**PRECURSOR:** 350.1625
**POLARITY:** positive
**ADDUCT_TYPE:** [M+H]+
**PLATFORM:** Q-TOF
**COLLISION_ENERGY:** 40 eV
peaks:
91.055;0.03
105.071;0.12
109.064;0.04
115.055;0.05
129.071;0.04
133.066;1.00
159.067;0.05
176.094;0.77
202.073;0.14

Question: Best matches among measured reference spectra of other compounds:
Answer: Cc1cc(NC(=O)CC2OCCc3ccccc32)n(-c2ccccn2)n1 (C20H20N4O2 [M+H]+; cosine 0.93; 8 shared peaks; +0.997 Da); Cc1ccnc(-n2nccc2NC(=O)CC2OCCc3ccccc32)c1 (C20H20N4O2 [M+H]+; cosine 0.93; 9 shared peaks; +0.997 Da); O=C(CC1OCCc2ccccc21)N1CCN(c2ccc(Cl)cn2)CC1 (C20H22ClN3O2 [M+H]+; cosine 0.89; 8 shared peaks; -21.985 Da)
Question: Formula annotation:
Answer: C19H19N5O2
Question: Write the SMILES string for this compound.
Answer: Cc1ccc(-n2nccc2NC(=O)CC2OCCc3ccccc32)nn1
